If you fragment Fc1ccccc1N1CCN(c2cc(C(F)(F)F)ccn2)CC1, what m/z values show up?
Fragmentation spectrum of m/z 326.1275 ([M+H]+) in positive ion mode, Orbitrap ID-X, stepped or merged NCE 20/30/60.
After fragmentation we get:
Tall | 189.063 [C8H8F3N2+]	326.128 [C16H16F4N3+]
Medium | 91.054	138.071 [C8H9FN+]	162.052	164.032	169.057 [C8H7F2N2+]	215.079 [C10H10F3N2+]
